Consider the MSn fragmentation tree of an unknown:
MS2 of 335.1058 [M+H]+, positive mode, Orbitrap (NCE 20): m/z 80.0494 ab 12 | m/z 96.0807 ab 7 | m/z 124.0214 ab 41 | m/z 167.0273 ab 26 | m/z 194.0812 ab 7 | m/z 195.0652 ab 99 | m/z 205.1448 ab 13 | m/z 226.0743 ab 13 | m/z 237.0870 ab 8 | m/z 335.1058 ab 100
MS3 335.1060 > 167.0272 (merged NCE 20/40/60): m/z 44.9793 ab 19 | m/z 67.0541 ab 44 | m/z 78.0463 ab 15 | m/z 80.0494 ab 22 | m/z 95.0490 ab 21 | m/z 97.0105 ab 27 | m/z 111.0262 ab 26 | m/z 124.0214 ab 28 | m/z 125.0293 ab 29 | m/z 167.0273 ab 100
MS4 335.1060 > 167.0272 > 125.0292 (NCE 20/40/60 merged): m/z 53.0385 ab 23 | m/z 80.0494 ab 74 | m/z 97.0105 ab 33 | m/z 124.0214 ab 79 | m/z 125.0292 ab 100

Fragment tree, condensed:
C16H19N2O4S+ -(C9H12O3)-> C7H7N2OS+ -(CNO)-> C6H7NS+
FORMULA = C16H18N2O4S
SMILES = COc1cc(C(=O)NN=Cc2ccsc2C)cc(OC)c1OC
